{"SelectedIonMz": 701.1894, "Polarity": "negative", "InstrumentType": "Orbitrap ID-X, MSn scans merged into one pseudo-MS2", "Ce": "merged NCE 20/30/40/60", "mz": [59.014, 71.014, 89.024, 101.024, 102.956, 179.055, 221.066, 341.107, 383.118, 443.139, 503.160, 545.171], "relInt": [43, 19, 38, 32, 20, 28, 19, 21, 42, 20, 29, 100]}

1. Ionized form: [M+Cl]-
2. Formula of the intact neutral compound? C24H42O21
3. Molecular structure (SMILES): OCC1OC(OCC2OC(OCC3OC(OCC4OC(O)C(O)C(O)C4O)C(O)C(O)C3O)C(O)C(O)C2O)C(O)C(O)C1O
4. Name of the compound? Isomaltotetraose
5. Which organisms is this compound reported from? Lentinula edodes
